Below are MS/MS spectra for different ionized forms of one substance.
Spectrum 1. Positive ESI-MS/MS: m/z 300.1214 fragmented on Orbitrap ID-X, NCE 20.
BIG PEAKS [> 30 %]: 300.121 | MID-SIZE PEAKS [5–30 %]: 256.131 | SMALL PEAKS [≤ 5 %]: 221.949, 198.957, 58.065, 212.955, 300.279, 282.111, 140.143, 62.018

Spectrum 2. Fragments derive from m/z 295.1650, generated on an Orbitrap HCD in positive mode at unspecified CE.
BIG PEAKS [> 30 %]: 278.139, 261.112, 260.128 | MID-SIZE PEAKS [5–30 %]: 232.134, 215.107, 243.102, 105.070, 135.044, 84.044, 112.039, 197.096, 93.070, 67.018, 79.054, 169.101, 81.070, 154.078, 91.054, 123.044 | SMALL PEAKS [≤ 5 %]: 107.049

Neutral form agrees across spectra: 277.1322 from 300.1214 as [M+Na]+, 277.1312 from 295.1650 as [M+NH4]+.
Formula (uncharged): C15H19NO4
What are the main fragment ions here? from the [M+NH4]+ precursor, 278.139 C15H20NO4+; 261.112 C15H17O4+; 260.128 C15H18NO3+; 232.134 C14H18NO2+; 215.107 C14H15O2+
What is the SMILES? CC(=CC(=O)CC12C(=O)OC3(C)CCC1CC32)C(N)=O
Chemical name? Pinthunamide
